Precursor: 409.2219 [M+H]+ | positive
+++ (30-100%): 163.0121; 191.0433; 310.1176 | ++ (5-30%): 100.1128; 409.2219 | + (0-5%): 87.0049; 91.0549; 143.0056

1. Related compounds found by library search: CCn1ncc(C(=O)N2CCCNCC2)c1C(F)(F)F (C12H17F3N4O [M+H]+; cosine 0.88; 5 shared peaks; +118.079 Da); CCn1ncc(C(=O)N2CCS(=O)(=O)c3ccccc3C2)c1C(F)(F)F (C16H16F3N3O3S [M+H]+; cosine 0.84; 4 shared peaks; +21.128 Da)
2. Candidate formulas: C19H32F3N2O2P (-1.8 ppm), C20H32ClF3N2O (-2.2 ppm), C21H27F3N4O (+2.3 ppm), C15H29F5N4O3 (-3.3 ppm), C11H31F2N8O4P (-6.8 ppm); 82 CHNOPSFCl formulas within 10 ppm
3. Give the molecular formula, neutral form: C21H27F3N4O
4. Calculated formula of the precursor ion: C21H28F3N4O+
5. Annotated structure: CCn1cc(C(=O)NCC(c2ccccc2)N2CCC(C)CC2)c(C(F)(F)F)n1
6. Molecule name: 1-ethyl-N-[2-(4-methylpiperidin-1-yl)-2-phenylethyl]-3-(trifluoromethyl)-1H-pyrazole-4-carboxamide
7. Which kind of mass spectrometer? Bruker timsTOF Pro 2
8. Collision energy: stepped 20/40/60 eV
9. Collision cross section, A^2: 199.2
